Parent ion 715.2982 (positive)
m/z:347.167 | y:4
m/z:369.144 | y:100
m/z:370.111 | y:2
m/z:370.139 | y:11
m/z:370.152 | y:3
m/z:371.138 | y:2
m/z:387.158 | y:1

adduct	[2M+Na]+
formula	C19H18N6O
fragments	369.144 C19H18N6NaO+
rdbe	14
instrument	Bruker timsTOF Pro 2
collision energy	20 eV
ccs	260.3
